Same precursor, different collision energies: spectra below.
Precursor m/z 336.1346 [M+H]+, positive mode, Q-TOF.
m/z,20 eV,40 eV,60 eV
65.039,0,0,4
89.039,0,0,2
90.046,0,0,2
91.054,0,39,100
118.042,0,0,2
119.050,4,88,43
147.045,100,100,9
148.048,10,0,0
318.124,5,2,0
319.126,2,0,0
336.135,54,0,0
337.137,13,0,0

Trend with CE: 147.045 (C9H7O2+) dominant early, 91.054 (C7H7+) dominant late.
Q: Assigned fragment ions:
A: 147.045 C9H7O2+; 119.050 C8H7O+; 91.054 C7H7+
Q: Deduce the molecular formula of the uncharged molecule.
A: C19H17N3O3
Q: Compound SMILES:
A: CN(Cc1nc2ccccc2c(=O)[nH]1)C(=O)c1ccc2c(c1)COC2
